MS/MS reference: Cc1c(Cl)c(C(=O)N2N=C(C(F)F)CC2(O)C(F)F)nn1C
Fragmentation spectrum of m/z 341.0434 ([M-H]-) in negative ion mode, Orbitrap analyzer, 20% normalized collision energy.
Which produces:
{"mz_values": [273.024, 341.043, 167.023, 301.030, 321.036, 265.054, 118.010],
 "intensity_values": [999, 526, 148, 113, 103, 55, 38],
 "assignment": ["", "C11H10ClF4N4O2-", "C5H3F4N2-", "C11H8ClF2N4O2-", "C11H9ClF3N4O2-", "C11H7F2N4O2-", ""]}
